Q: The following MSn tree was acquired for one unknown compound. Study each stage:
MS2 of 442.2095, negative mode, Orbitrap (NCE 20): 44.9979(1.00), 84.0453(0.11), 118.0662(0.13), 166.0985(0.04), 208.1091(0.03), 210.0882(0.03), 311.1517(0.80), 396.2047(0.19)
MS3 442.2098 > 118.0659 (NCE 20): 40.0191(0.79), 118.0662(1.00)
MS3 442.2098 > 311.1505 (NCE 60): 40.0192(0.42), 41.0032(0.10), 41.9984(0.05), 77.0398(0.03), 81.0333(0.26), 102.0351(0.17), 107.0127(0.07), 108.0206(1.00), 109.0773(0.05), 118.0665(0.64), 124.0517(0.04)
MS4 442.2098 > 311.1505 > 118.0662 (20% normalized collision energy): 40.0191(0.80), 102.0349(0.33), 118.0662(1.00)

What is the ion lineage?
C22H28N5O5- -(C14H20N4O5)-> C8H8N-
C22H28N5O5- -(C5H9NO3)-> C17H19N4O2- -(C9H11N3O2)-> C8H8N-
ADDUCT: [M+HCOO]-
FORMULA: C21H27N5O3
SMILES: O=C(Nc1cnn(CC2CCCO2)c1)NC(CN1CCCC1=O)c1ccccc1
